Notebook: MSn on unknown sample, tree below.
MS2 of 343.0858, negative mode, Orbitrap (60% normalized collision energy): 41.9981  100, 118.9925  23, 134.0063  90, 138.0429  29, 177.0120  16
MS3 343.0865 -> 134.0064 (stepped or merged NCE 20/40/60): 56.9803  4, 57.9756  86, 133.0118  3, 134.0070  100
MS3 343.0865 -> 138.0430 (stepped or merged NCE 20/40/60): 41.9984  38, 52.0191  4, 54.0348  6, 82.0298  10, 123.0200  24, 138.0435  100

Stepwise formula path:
C16H15N4O3S- -(C9H11N3O3)-> C7H4NS-
C16H15N4O3S- -(C10H9N2OS)-> C6H6N2O2-
Q: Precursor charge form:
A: [M-H]-
Q: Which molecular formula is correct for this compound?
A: C16H16N4O3S
Q: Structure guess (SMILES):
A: CN1C(=O)NC2(CCN(C(=O)c3ccc4ncsc4c3)CC2)C1=O
